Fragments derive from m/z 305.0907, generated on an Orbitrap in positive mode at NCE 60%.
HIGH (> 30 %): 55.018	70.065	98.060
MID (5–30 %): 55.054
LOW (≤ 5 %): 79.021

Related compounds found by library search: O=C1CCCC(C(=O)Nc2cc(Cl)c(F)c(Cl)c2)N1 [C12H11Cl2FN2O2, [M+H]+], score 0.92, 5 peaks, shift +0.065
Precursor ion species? [M+H]+
MolecularFormula: C13H12F4N2O2
Putative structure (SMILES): c1cc(F)c(C(F)(F)F)cc1NC(=O)C1CCCC(=O)N1
